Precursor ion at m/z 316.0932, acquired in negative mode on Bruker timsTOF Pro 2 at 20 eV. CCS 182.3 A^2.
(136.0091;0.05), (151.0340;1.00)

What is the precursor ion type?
[M-H]-
Identify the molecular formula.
C16H16FN3OS
Formula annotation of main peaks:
151.0340 C7H7N2S-, 136.0091 C6H4N2S-
Candidate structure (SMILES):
Cc1ccc(CNC(=O)c2cc3c(C)nn(C)c3s2)cc1F
